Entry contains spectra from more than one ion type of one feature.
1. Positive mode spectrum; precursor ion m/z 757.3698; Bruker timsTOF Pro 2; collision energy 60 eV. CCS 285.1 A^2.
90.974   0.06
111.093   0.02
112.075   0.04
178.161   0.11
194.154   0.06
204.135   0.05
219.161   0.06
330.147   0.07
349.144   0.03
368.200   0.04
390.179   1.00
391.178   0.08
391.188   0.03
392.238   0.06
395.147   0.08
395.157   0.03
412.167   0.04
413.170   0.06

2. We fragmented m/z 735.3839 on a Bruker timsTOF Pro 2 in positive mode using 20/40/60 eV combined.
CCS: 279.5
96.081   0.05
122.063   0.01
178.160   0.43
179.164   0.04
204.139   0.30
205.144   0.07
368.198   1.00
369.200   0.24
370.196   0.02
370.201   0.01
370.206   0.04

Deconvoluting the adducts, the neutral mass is 367.1903 from 757.3698 as [2M+Na]+; 367.1883 from 735.3839 as [2M+H]+.
Q: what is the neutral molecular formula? C21H25N3O3
Which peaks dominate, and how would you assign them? from the [2M+Na]+ precursor, 390.179 C21H25N3NaO3+, 330.147 C20H21NNaO2+, 178.161 C12H20N+
Compound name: 1-cyclohexyl-2,5-dimethyl-N-(3-oxo-3,4-dihydro-2H-1,4-benzoxazin-6-yl)-1H-pyrrole-3-carboxamide
Propose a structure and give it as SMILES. Cc1cc(C(=O)Nc2ccc3c(c2)NC(=O)CO3)c(C)n1C1CCCCC1
